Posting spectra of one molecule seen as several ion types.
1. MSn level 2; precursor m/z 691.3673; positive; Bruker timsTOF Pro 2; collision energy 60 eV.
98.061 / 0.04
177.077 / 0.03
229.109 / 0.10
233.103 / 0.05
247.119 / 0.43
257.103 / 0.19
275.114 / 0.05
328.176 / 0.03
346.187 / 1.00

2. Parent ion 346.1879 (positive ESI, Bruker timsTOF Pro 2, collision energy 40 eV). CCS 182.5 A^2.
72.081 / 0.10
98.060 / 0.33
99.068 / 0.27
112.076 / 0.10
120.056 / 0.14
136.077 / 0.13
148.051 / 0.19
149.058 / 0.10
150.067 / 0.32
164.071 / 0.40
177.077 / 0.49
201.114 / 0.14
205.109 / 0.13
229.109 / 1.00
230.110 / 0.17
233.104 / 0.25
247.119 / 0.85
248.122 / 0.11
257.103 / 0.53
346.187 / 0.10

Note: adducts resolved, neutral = 345.1800 from 691.3673 as [2M+H]+, 345.1806 from 346.1879 as [M+H]+.
Formula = C17H23N5O3
Fragments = from the [M+H]+ precursor, 257.103 C13H13N4O2+; 247.119 C12H15N4O2+; 229.109 C12H13N4O+; 177.077 C8H9N4O+; 164.071 C9H10NO2+
Smiles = O=C(N1CCCC1)C1(O)CCCN(Cc2cc(=O)n3nccc3[nH]2)C1
